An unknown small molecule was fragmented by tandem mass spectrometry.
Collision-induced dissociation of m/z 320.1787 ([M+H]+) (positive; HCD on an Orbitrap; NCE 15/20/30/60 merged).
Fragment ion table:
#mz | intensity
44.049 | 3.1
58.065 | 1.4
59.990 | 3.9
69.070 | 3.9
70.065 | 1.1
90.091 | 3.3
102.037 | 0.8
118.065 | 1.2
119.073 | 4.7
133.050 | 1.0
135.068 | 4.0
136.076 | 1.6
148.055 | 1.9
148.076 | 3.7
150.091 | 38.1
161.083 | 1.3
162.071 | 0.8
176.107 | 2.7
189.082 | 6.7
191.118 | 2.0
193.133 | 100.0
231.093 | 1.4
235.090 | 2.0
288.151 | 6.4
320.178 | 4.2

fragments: 193.133 C11H17N2O+, 150.091 C9H12NO+, 135.068 C8H9NO+, 119.073 C8H9N+, 59.990 CH2NS+
formula: C17H25N3OS
rdbe: 7
groups: methoxy, aniline nitrogen, benzene ring, piperazine
smiles: COc1cccc(N2CCN(C(=S)NC3CCCC3)CC2)c1
